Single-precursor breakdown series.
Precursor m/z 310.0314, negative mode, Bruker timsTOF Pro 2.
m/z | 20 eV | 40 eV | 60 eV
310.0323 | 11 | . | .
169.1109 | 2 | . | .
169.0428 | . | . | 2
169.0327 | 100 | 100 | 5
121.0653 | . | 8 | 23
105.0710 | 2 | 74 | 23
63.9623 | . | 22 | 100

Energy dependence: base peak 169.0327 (C8H9O2S-) at low CE -> 63.9623 (O2S-) at high CE.
Adduct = [M-H]-
Fragments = 169.0327 C8H9O2S-, 105.0710 C8H9-, 63.9623 O2S-
Formula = C14H14ClNO3S
Smiles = Cc1ccc(C)c(S(=O)(=O)Nc2cc(Cl)ccc2O)c1
